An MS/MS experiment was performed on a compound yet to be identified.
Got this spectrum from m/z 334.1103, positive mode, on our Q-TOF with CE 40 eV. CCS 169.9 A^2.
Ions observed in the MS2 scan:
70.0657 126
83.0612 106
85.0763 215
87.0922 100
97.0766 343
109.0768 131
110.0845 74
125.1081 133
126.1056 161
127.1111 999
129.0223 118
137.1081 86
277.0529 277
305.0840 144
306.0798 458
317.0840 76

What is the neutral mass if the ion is [M+H]+? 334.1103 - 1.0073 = 333.1030 Da.
Of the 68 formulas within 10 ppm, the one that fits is C12H20ClN5O2S (+1.2 ppm, RDBE 5).
Diagnostic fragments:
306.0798 C10H17ClN5O2S+, loss of ethylene (C2H4)
305.0840 C11H18ClN4O2S+, loss of CH3N
277.0529 C9H14ClN4O2S+, loss of C3H7N
125.1081 C7H13N2+, loss of C5H8ClN3O2S
109.0768 C6H9N2+, loss of C6H12ClN3O2S
97.0766 C5H9N2+, loss of C7H12ClN3O2S
85.0763 C4H9N2+, loss of C8H12ClN3O2S
83.0612 C4H7N2+, loss of C8H14ClN3O2S
70.0657 C4H8N+, loss of C8H13ClN4O2S; pyrrolinium (proline/pyrrolidine immonium)
Fragments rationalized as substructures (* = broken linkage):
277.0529 *C(*)N1CCN(S(=O)(=O)c2c(Cl)cnn2C)CC1
70.0657 *C1CCNC1
The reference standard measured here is 1-[(4-chloro-1-methyl-1H-pyrazol-5-yl)sulfonyl]-4-(pyrrolidin-3-yl)piperazine, C12H20ClN5O2S, C1CN(C2CCNC2)CCN1S(=O)(=O)c1c(Cl)cnn1C.
